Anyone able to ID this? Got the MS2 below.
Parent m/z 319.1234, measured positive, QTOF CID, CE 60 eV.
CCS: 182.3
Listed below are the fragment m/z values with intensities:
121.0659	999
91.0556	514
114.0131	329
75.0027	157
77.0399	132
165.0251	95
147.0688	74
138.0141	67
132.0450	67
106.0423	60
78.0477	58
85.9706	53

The [M+H]+ assignment implies a neutral mass of 319.1234 - 1.0073 = 318.1161 Da.
Of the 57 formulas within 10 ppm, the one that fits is C15H18N4O2S (+3.4 ppm, RDBE 9).
The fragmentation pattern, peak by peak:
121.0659 C8H9O+, loss of C7H10N4OS
114.0131 C3H4N3S+, loss of C12H15NO2
91.0556 C7H7+, loss of C8H12N4O2S; benzyl/tropylium
78.0477 C6H6+, loss of C9H13N4O2S
77.0399 C6H5+, loss of C9H14N4O2S; phenyl
Possible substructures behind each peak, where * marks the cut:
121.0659 *Cc1cccc(OC)c1
114.0131 *Cc1nnc(N*)s1
91.0556 *Cc1cccc(*)c1
78.0477 *c1cccc(*)c1
Everything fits s1c(Cc2cccc(OC)c2)nnc1NC(=O)NCC1CC1, a C15H18N4O2S molecule.
